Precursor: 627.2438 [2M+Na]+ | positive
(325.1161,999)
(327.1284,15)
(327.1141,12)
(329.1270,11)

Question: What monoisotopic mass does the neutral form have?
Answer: 302.1267
Question: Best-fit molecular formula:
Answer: C16H18N2O4
Question: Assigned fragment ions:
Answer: 325.1161 C16H18N2NaO4+
Question: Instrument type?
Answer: Bruker timsTOF Pro 2
Question: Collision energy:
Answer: 20/40/60 eV combined
Question: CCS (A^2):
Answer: 237.5
